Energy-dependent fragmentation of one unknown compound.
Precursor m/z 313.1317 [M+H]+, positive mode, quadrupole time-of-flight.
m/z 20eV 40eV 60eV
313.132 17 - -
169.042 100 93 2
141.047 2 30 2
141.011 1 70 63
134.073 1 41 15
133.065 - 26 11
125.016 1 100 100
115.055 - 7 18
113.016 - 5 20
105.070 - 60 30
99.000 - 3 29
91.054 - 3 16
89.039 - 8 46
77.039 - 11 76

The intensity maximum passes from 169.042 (C9H10ClO+) at low energy to 125.016 (C7H6Cl+) at high energy.
formula: C15H21ClN2O3
smiles: CCOc1cccc(Cl)c1CN1CCOC(C(=O)NC)C1
name: 4-[(2-chloro-6-ethoxyphenyl)methyl]-N-methylmorpholine-2-carboxamide
